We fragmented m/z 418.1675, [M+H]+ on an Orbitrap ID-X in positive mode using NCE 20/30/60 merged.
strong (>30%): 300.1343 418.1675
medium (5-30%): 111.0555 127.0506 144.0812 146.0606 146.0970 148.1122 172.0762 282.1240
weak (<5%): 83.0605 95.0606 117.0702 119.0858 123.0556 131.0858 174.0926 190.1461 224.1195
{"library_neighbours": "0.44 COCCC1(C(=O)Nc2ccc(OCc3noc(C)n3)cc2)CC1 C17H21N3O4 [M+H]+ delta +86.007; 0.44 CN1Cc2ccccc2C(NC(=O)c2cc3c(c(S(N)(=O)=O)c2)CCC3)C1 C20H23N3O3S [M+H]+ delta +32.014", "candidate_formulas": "C23H20FN5O2 (+0.3 ppm), C14H23N7O8 (-1.4 ppm), C16H26F3NO8 (-2.0 ppm); 68 CHNOPSFCl formulas within 5 ppm", "formula": "C23H20FN5O2", "precursor_ion": "C23H21FN5O2+", "fragments": "148.1122 C10H14N+; 146.0970 C10H12N+; 144.0812 C10H10N+", "smiles": "Cc1nc(-c2noc(-c3ccc(F)cc3)n2)cn1CC(=O)Nc1ccc2c(c1)CCC2"}
